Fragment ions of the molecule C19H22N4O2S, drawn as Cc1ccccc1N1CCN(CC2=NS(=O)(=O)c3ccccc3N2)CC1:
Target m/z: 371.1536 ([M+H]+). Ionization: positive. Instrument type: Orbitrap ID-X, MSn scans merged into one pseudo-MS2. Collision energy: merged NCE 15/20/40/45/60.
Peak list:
BEGIN PEAKS
65.0386 [0.392] (C5H5+)
70.0649 [0.300] (C4H8N+)
91.0542 [0.948] (C7H7+)
117.0573 [0.220] (C8H7N+)
118.0651 [0.636] (C8H8N+)
130.0651 [0.252] (C9H8N+)
132.0808 [0.203] (C9H10N+)
146.0964 [0.532] (C10H12N+)
159.0917 [0.269] (C10H11N2+)
174.1152 [1.000] (C11H14N2+)
189.1386 [0.385] (C12H17N2+)
371.1533 [0.231] (C19H23N4O2S+)
END PEAKS
